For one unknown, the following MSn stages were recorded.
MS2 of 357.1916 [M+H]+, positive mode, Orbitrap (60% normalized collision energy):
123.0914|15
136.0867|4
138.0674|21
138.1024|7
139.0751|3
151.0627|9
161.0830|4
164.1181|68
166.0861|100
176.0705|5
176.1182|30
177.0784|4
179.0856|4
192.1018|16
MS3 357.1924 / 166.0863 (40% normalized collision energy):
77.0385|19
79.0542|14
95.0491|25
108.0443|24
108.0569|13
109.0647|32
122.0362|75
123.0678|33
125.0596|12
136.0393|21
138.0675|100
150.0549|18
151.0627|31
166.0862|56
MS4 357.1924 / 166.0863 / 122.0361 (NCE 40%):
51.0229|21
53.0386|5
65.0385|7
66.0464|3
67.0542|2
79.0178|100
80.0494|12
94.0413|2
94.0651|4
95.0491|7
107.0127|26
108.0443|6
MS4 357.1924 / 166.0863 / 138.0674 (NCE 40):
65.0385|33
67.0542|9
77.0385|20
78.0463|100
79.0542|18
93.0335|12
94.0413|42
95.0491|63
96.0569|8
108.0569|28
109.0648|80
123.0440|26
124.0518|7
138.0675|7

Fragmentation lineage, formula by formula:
C19H25N4O3+, minus C10H13N3O gives C9H12NO2+, minus C2H6N gives C7H6O2+
C19H25N4O3+, minus C10H13N3O gives C9H12NO2+, minus CH2N gives C8H10O2+
FORMULA	C19H24N4O3
SMILES	COc1cc(OC)cc(N2CCC(N(C)c3nc(C)cc(C)n3)C2=O)c1
